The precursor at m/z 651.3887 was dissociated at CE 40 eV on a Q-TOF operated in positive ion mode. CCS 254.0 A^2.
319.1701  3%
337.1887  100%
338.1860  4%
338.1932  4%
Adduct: [2M+Na]+
Neutral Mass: 314.1994
Formula: C19H26N2O2
Fragments: 337.1887 C19H26N2NaO2+
Rdbe: 8
